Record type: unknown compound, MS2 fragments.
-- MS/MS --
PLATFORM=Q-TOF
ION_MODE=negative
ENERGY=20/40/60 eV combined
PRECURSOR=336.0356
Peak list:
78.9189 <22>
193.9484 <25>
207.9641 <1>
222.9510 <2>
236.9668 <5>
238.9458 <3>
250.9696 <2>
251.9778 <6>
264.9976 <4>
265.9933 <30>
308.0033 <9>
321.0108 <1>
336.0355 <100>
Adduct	[M-H]-
Precursor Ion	C14H15BrN3O2-
Fragments	265.9933 C10H9BrN3O-; 193.9484 C7H3BrN2-; 78.9189 Br-
Diagnostic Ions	78.9189 = bromide
Formula	C14H16BrN3O2
Rdbe	8
Groups	amide, alcohol, benzene ring, imidazole, aryl bromide
Smiles	CN(CC1(O)CCC1)C(=O)c1cc(Br)cc2[nH]cnc12
